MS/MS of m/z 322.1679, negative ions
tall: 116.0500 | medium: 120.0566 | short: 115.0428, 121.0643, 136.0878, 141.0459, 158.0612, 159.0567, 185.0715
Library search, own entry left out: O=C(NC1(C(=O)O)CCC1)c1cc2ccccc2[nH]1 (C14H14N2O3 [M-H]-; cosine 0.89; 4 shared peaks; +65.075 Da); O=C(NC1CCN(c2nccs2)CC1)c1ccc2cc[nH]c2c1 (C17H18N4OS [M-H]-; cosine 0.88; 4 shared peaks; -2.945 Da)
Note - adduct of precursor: [M-H]-
Mass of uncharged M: 323.1746
Formulas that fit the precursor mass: C18H21N5O (+1.8 ppm), C10H22F5N5O (+2.2 ppm), C18H29NS2 (+3.2 ppm), C16H26N3O2P (-3.4 ppm), C10H25N7O3S (+3.8 ppm); 22 CHNOPSFCl formulas within 10 ppm
Proposed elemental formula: C18H21N5O
Give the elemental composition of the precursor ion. C18H20N5O-
For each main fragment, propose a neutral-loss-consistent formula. 185.0715 C11H9N2O-, 158.0612 C10H8NO-, 141.0459 C9H5N2-, 120.0566 C6H6N3-, 116.0500 C8H6N-
Precursor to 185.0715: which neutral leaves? C7H11N3
Note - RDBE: 11
Top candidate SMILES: CC(C)c1nnc2n1CCN(C(=O)c1cccc3cc[nH]c13)C2C
Instrument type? Bruker timsTOF Pro 2
Which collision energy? 60 eV
Collision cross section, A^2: 180.3
